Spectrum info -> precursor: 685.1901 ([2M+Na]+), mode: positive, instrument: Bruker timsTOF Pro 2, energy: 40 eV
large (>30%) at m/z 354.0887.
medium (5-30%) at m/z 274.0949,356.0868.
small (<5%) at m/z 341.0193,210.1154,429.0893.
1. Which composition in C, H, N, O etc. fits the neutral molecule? C16H17N3O3S
2. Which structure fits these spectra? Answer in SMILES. c1(C2(S(C)(=O)=O)CCCC2)nc(-c2cccc3[nH]ccc23)no1
